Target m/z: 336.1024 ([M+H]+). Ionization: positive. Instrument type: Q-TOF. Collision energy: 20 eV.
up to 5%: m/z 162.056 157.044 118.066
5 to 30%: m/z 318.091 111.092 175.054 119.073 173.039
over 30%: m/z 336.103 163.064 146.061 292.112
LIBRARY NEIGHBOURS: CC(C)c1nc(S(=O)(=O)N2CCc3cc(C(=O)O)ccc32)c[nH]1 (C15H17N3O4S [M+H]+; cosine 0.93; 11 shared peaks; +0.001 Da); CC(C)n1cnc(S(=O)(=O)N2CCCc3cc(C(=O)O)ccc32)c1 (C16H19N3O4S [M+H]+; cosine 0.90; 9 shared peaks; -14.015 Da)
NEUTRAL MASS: 335.0940
CANDIDATE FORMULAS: C10H20F2NO7P (+1.7 ppm), C15H17N3O4S (+3.4 ppm), C18H14ClN5 (+4.0 ppm), C10H15ClF5N5 (+4.5 ppm); 79 CHNOPSFCl formulas within 10 ppm
FORMULA: C15H17N3O4S
FRAGMENTS: 292.112 C14H18N3O2S+; 163.064 C9H9NO2+; 146.061 C9H8NO+
SMILES: CCn1cc(S(=O)(=O)N2CCc3cc(C(=O)O)ccc32)nc1C
